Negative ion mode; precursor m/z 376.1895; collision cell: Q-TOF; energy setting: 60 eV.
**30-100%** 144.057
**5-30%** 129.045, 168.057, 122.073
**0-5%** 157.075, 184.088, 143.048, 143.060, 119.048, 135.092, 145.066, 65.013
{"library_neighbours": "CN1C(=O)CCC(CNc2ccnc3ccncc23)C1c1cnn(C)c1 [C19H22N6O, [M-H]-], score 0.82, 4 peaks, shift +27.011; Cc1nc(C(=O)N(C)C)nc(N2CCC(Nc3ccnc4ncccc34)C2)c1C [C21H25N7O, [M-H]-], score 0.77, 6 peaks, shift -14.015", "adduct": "[M-H]-", "candidate_formulas": "C20H23N7O (+1.0 ppm), C12H24F5N7O (+1.4 ppm), C12H27N9O3S (+2.7 ppm), C18H33Cl2N3O (-8.7 ppm); 55 CHNOPSFCl formulas within 10 ppm", "formula": "C20H23N7O", "groups": "amide, pyridine, pyrrolidine, pyrimidine", "smiles": "CNC(=O)c1nc(C)c(C)c(N2CCC(Nc3ccnc4cnccc34)C2)n1"}
